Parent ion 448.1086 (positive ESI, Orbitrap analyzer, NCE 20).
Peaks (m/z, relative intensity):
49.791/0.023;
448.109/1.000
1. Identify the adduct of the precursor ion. [M+H]+
2. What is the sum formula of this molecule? C21H22ClN3O4S
